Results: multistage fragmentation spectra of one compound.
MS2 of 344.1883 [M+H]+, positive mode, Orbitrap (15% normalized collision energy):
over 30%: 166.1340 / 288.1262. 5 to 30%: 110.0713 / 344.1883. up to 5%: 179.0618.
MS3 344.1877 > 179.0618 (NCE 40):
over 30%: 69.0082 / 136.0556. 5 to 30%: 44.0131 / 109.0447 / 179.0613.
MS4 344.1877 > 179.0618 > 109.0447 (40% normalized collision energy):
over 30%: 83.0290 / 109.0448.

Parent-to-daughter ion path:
C18H23FN5O+ -(C9H15N3)-> C9H8FN2O+ -(C2H2N2O)-> C7H6F+
Q: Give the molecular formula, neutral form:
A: C18H22FN5O
Q: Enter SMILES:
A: Cc1cc(-c2noc(C(C)Nc3cnn(C(C)(C)C)c3)n2)ccc1F
